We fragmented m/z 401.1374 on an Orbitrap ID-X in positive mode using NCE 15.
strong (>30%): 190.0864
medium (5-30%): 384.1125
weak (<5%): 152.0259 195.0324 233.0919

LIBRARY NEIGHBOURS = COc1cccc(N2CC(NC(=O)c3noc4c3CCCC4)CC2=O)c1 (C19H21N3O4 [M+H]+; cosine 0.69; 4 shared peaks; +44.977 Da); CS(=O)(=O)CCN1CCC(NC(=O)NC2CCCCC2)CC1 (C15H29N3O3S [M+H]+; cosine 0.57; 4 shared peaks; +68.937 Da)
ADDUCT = [M+NH4]+
FORMULA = C20H18ClN3O3
PRECURSOR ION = C20H22ClN4O3+
FRAGMENTS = 384.1125 C20H19ClN3O3+; 190.0864 C11H12NO2+; 152.0259 C8H7ClN+
NEUTRAL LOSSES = H3N (ammonia from the adduct) to 384.1125
SMILES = C(=O)(NC(C)c1cccc(N2CCOC2=O)c1)c1cc2cc(Cl)ccc2[nH]1
